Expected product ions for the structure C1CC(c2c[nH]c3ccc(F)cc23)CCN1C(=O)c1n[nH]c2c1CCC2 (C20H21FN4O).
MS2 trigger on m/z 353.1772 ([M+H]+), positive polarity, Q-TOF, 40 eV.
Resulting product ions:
84.081 : 0.05, 135.056 : 1.00, 219.130 : 0.07
